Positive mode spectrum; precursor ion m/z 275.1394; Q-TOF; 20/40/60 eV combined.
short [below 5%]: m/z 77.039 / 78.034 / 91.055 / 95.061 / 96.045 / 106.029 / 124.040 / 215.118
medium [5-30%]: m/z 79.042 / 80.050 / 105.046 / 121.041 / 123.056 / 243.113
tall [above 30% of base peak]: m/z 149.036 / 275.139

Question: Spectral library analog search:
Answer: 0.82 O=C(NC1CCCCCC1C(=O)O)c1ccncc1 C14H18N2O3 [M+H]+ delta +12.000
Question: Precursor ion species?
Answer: [M+H]+
Question: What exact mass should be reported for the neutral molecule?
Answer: 274.1317
Question: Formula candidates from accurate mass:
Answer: C15H18N2O3 (+1.4 ppm), C9H19N6O2P (+5.2 ppm), C9H20F2N2O5 (-6.9 ppm); 18 CHNOPSFCl formulas within 10 ppm
Question: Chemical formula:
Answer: C15H18N2O3
Question: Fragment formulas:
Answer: 123.056 C6H7N2O+; 80.050 C5H6N+; 79.042 C5H5N+
Question: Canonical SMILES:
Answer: COC(=O)C1C2CCC(C2)C1NC(=O)c1ccncc1
